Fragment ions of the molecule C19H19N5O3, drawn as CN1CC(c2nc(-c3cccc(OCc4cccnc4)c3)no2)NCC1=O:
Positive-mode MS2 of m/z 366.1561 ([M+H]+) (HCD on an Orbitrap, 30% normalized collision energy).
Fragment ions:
abundant (above 30% of base peak)	85.076 [C4H9N2+], 93.057 [C6H7N+], 113.071 [C5H9N2O+], 211.087, 254.093 [C14H12N3O2+]
less abundant (5-30%)	92.049 [C6H6N+], 366.156 [C19H20N5O3+]
low abundance (below 5%)	226.098 [C13H12N3O+], 295.120 [C16H15N4O2+]
